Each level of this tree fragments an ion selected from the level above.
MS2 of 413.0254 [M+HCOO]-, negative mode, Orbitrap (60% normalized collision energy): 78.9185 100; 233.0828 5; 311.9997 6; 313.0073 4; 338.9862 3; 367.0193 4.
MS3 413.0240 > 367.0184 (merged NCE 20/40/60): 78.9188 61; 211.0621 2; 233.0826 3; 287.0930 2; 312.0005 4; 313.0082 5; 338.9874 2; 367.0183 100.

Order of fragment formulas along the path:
C18H14BrN4O3- -(CH2O2)-> C17H12BrN4O-
Neutral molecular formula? C17H13BrN4O. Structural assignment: C=CC(=O)Nc1ccc2ncnc(Nc3cccc(Br)c3)c2c1.
